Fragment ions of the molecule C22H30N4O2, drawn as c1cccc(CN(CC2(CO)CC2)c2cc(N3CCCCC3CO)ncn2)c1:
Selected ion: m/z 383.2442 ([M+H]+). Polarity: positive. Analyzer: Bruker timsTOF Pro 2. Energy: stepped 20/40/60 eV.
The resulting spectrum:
**w below 5%** 177.113 215.129 261.171
**m 5-30%** 243.160 281.175 299.187 337.202 365.234
**s above 30% of base peak** 91.055 383.245
CCS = 195.7
